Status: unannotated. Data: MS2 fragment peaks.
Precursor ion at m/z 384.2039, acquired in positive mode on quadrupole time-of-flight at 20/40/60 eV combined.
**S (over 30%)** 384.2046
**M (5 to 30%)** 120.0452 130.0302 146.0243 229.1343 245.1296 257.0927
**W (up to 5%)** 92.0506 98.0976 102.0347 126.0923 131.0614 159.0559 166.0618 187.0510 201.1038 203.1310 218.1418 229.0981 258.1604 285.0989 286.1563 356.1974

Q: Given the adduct [M+H]+, what is the neutral mass? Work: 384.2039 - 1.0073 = 383.1966 Da.
Formula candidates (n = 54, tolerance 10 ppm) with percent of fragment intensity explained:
C20H25N5O3 +2.3 ppm, 100%
C15H26ClN9O +4.5 ppm, 100%
C14H26N9O2P +5.0 ppm, 100%
Result: C20H25N5O3 (+2.3 ppm, RDBE 11). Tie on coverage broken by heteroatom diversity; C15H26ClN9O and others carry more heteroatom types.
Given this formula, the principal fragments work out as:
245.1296 C14H17N2O2+, loss of C6H9N3O
229.1343 C14H17N2O+, loss of C6H9N3O2
229.0981 C13H13N2O2+, loss of C7H13N3O
187.0510 C10H7N2O2+, loss of C10H19N3O
146.0243 C8H4NO2+, loss of C12H22N4O
130.0302 C8H4NO+, loss of C12H22N4O2
120.0452 C7H6NO+, loss of C13H20N4O2
Spectrum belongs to N-[4-(azepane-1-carbonyl)phenyl]-1-(oxolan-3-yl)-1H-1,2,3-triazole-4-carboxamide (C20H25N5O3); structure given as O=C(Nc1ccc(C(=O)N2CCCCCC2)cc1)c1cn(C2CCOC2)nn1.
